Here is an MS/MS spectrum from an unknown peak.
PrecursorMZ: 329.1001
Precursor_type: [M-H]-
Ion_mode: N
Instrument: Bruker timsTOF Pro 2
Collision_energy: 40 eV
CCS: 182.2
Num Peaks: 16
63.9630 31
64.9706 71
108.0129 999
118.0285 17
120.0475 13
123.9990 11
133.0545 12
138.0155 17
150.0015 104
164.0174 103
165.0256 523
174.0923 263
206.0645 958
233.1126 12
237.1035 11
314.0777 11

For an [M-H]- ion, the uncharged species has mass 329.1001 + 1.0073 = 330.1074 Da.
Tolerance 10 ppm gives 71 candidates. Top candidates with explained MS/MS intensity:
C14H22N2O3S2 +0.6 ppm, 100%
C14H20ClFN4S -2.3 ppm, 97%
C13H17F2N4O2P +5.0 ppm, 97%
Peak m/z 64.9706 is consistent with HO2S-, a subformula of C14H22N2O3S2 but not of C14H20ClFN4S.
Going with C14H22N2O3S2 here - most fragments fit it, +0.6 ppm off, RDBE 5.
Peak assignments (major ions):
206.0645 C11H12NOS-, loss of C3H9NO2S
165.0256 C8H7NOS-, loss of C6H14NO2S
164.0174 C8H6NOS-, loss of C6H15NO2S
150.0015 C7H4NOS-, loss of C7H17NO2S
108.0129 C2H6NO2S-, loss of C12H15NOS
64.9706 HO2S-, loss of C14H20N2OS
63.9630 O2S-, loss of C14H21N2OS
Likely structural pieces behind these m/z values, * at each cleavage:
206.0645 *C1CCN(Cc2ccc(S(*)=O)cc2)C1
165.0256 *N(*)Cc1ccc(S(C)=O)cc1
164.0174 *N(*)Cc1ccc(S(C)=O)cc1
108.0129 *S(=O)(=O)NCC
Spectrum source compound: C1CN(Cc2ccc(S(C)=O)cc2)CC1S(=O)(=O)NCC, C14H22N2O3S2.
No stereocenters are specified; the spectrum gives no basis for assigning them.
